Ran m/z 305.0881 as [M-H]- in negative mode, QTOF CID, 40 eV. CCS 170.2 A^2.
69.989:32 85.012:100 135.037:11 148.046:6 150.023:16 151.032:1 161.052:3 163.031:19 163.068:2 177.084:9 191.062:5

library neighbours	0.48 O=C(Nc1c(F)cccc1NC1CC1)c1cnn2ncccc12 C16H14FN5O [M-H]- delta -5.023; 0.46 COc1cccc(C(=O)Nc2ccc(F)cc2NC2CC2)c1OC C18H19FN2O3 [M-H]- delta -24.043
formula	C14H15FN4OS
fragments	163.031 C8H4FN2O-; 150.023 C7H3FN2O-; 135.037 C7H4FN2-
rdbe	9
smiles	CCc1nnsc1C(=O)Nc1ccc(F)cc1NC1CC1
